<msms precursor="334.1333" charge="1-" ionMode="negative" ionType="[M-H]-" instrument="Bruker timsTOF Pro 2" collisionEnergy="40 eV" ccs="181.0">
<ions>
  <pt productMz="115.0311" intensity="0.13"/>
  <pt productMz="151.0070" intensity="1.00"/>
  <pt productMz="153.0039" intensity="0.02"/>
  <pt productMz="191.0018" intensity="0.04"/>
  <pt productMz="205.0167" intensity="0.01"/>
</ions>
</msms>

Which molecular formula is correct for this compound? C17H22ClN3O2
Proposed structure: N#Cc1ccc(NC(=O)CCN2CCCCC2CCO)cc1Cl
